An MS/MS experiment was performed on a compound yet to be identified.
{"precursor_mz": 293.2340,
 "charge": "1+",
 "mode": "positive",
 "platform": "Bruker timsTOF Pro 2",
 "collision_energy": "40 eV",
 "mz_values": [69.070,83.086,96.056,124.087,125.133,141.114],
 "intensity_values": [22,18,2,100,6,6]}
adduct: [M+H]+
neutral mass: 292.2263
precursor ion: C16H29N4O+
formula: C16H28N4O
rdbe: 5
groups: amide
smiles: CC1CC(C(=O)NCCCc2ncnn2C)CC(C)(C)C1
